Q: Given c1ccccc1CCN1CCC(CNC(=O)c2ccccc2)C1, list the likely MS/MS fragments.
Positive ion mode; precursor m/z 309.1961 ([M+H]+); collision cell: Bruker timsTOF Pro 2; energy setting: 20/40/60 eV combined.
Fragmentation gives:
[77.0388, 29] (C6H5+)
[79.0544, 8] (C6H7+)
[103.0545, 7] (C8H7+)
[105.0339, 40] (C7H5O+)
[105.0703, 44] (C8H9+)
[186.1286, 4] (C13H16N+)
[188.1443, 5] (C13H18N+)
[309.1971, 100] (C20H25N2O+)
CCS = 174.1
